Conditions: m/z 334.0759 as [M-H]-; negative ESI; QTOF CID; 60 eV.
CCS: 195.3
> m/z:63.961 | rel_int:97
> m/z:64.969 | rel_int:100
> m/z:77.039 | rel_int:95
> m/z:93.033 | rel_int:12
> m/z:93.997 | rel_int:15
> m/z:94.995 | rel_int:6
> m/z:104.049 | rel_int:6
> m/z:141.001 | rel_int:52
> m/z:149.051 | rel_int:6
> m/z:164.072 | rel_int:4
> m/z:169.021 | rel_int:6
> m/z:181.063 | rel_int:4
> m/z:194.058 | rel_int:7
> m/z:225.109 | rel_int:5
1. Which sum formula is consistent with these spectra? C16H17NO5S
2. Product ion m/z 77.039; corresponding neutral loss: C10H11NO5S
3. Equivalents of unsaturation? 9
4. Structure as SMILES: COc1ccccc1CN(C)S(=O)(=O)c1cccc(C(=O)O)c1
